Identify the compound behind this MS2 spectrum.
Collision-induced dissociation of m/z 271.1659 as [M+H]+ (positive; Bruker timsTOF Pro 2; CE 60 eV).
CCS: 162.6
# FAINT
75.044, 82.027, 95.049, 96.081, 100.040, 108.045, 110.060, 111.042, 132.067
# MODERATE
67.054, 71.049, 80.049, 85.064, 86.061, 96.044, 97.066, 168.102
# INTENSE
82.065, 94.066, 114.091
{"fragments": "168.102 C9H14NO2+, 114.091 C6H12NO+, 97.066 C6H9O+, 94.066 C6H8N+, 82.065 C5H8N+, 80.049 C5H6N+, 71.049 C4H7O+, 67.054 C5H7+", "formula": "C13H22N2O4", "groups": "amide, methoxy, pyrrolidine", "smiles": "C1(C(=O)N2CC(OC)CC2COC)CN(C(C)=O)C1"}
